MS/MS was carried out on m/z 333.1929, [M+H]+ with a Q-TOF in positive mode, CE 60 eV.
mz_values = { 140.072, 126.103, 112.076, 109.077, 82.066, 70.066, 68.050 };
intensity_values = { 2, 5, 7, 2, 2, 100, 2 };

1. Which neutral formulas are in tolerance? C14H25FN4O4 (-1.1 ppm), C17H24N4O3 (+2.4 ppm), C17H24F4N2 (-5.8 ppm), C22H24N2O (-9.8 ppm); 25 CHNOPSFCl formulas within 10 ppm
2. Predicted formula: C17H24N4O3
3. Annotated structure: CC(=O)N1CCCC1C(=O)N1CCC(c2noc(C3CC3)n2)CC1
